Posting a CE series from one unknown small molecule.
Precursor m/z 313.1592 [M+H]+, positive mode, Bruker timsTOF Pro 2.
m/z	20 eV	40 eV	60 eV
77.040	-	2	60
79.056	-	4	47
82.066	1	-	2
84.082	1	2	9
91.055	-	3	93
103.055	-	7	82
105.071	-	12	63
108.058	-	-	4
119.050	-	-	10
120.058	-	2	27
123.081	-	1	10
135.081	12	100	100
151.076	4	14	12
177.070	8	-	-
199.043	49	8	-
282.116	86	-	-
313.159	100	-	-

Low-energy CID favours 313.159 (C15H25N2O3S+), whereas high-energy CID favours 135.081 (C9H11O+).
Formula: C15H24N2O3S
Name: 1-(4-methoxy-2,6-dimethylbenzenesulfonyl)-N-methylpiperidin-3-amine
Smiles: CNC1CCCN(S(=O)(=O)c2c(C)cc(OC)cc2C)C1
